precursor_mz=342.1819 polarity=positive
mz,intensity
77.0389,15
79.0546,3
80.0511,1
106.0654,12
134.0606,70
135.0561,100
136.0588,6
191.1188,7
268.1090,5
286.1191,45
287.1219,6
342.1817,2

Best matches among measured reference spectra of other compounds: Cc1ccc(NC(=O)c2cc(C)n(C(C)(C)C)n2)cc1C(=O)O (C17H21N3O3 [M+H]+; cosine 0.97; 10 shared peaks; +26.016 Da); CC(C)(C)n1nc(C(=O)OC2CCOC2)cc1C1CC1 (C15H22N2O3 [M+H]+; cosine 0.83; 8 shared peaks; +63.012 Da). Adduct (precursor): [M+H]+. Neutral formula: C19H23N3O3. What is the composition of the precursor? C19H24N3O3+. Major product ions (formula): 286.1191 C15H16N3O3+, 268.1090 C15H14N3O2+, 191.1188 C11H15N2O+, 135.0561 C7H7N2O+, 134.0606 C8H8NO+, 106.0654 C7H8N+, 77.0389 C6H5+. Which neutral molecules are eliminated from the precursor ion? C4H8 (butene) to 286.1191. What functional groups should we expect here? carboxylic acid; amide; benzene ring; pyrazole. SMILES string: Cc1ccc(C(=O)O)cc1NC(=O)c1cc(C2CC2)n(C(C)(C)C)n1. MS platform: Bruker timsTOF Pro 2. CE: stepped 20/40/60 eV. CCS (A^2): 185.0.
